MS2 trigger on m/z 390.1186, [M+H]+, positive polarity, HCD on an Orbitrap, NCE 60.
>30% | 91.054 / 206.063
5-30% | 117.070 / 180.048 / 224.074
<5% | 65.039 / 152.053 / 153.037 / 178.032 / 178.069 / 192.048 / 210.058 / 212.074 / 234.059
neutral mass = 389.1119
formula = C20H23NO3S2
precursor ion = C20H24NO3S2+
groups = ester, amide, methoxy, thioether, benzene ring, thiophene
smiles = COC(=O)c1c(NC(=O)C(C)SCc2ccccc2)sc2c1CCCC2
